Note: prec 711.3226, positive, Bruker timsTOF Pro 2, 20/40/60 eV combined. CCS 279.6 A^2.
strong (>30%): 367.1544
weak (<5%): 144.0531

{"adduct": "[2M+H]+", "formula": "C16H25N3O4S"}
